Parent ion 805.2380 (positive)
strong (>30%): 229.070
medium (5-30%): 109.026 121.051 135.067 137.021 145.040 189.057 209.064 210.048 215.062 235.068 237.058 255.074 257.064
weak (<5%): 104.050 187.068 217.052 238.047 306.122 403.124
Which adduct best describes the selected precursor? [2M+H]+. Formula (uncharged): C17H13F3N8O. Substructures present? benzene ring, pyrrolidine, trifluoromethyl. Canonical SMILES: c1cccc(-c2noc(C3(C(F)(F)F)CCN(c4nccn5nnnc45)C3)n2)c1. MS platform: Bruker timsTOF Pro 2. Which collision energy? 60 eV. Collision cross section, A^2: 248.1.
